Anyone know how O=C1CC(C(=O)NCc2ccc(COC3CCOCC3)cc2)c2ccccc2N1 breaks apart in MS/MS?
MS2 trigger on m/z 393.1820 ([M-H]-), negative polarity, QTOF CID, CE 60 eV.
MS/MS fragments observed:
big peaks (>30%) at m/z 116.0506 [C8H6N-]	128.0502 [C9H6N-]	144.0457 [C9H6NO-]	146.0615 [C9H8NO-].
mid-size peaks (5-30%) at m/z 118.0662 [C8H8N-]	131.0365.
Ion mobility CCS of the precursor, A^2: 197.0
